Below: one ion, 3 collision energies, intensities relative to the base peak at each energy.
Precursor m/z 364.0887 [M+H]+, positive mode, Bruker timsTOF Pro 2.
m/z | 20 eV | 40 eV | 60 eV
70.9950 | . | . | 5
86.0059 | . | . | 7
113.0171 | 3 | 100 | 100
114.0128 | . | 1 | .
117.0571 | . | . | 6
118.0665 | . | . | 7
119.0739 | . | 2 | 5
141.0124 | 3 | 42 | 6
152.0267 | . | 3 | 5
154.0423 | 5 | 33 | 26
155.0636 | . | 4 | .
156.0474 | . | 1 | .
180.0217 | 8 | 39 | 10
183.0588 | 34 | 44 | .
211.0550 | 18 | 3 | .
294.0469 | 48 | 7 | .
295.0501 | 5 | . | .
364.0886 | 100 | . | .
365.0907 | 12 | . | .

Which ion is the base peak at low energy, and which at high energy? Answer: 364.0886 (C17H19ClN3O2S+) and 113.0171 (C4H5N2S+), respectively.
Question: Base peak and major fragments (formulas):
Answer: 294.0469 C13H13ClN3OS+; 183.0588 C8H11N2OS+; 180.0217 C9H7ClNO+; 154.0423 C8H9ClN+; 141.0124 C5H5N2OS+; 113.0171 C4H5N2S+
Question: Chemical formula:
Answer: C17H18ClN3O2S
Question: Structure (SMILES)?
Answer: CC(C)C(=O)Nc1nc(CC(=O)N2CCc3c(Cl)cccc32)cs1
